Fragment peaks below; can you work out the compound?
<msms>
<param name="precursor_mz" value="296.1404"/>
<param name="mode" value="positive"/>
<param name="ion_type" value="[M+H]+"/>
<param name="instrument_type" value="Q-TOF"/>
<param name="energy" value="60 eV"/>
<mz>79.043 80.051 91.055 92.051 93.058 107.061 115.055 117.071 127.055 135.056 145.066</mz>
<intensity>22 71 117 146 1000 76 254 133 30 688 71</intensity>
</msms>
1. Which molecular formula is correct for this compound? C17H17N3O2
2. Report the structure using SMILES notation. CC(NC(=O)NCc1cccnc1)c1cc2ccccc2o1
